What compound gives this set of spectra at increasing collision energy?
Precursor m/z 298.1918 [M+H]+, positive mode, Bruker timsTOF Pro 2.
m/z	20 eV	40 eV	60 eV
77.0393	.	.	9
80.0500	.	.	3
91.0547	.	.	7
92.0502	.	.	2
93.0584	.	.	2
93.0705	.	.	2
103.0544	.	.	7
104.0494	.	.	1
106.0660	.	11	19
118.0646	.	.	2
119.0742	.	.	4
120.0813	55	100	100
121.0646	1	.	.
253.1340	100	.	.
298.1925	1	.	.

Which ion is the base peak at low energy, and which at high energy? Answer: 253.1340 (C16H17N2O+) and 120.0813 (C8H10N+), respectively.
Annotate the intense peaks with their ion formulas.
253.1340 C16H17N2O+, 120.0813 C8H10N+, 106.0660 C7H8N+
Which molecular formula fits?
C18H23N3O
Give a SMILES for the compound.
Cc1cc(CN(C)C)ccc1NC(=O)CCc1ccncc1
